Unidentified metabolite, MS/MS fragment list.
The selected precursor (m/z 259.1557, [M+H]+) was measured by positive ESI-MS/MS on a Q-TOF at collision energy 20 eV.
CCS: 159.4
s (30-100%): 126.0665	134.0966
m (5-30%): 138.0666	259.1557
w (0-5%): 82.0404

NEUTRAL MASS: 258.1481
PRECURSOR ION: C14H19N4O+
FRAGMENTS: 138.0666 C6H8N3O+; 134.0966 C9H12N+; 126.0665 C5H8N3O+
FORMULA: C14H18N4O
RDBE: 8
GROUPS: aniline nitrogen, benzene ring
SMILES: Cc1cccc(C)c1NCc1nnc2n1CCOC2
